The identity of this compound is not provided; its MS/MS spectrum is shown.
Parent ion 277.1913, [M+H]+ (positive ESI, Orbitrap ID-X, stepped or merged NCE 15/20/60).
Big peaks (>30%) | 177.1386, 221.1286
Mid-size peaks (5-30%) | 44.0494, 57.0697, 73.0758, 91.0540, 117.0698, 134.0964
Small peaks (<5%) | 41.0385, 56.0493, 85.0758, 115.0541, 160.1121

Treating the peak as [M+H]+ leaves a neutral of 277.1913 - 1.0073 = 276.1840 Da.
At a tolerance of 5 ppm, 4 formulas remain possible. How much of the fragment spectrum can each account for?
C16H24N2O2 +0.9 ppm, 100%
C9H24N8S -1.6 ppm, 44%
C13H25FN2O3 -3.2 ppm, 18%
C11H25ClN6 +4.0 ppm, 18%
m/z 177.1386 fits C11H17N2+ from C16H24N2O2 but has no sub-formula in C9H24N8S.
Chosen: C16H24N2O2. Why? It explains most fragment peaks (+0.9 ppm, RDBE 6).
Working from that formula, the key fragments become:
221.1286 C12H17N2O2+, loss of butene (C4H8)
177.1386 C11H17N2+, loss of C5H8O2 (Boc group as isobutene + CO2)
134.0964 C9H12N+, loss of C7H13NO2
117.0698 C9H9+, loss of C7H16N2O2
91.0540 C7H7+, loss of C9H18N2O2; benzyl/tropylium
85.0758 C4H9N2+, loss of C12H16O2
73.0758 C3H9N2+, loss of C13H16O2
57.0697 C4H9+, loss of C12H16N2O2; butyl cation
44.0494 C2H6N+, loss of C14H19NO2
Substructure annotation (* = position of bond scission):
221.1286 *OC(=O)N1CCNC(Cc2ccccc2)C1
177.1386 *N1CCNC(Cc2ccccc2)C1
117.0698 *CC(*)Cc1ccccc1
91.0540 *Cc1ccccc1
The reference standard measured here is 1-BOC-3-BENZYLPIPERAZINE, C16H24N2O2, c1ccccc1CC1CN(C(=O)OC(C)(C)C)CCN1.
